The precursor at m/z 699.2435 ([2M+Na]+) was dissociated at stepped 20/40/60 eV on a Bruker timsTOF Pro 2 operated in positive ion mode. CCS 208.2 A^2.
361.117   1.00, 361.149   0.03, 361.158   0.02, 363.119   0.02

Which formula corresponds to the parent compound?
C19H18N2O4
Give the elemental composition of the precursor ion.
C38H36N4NaO8+
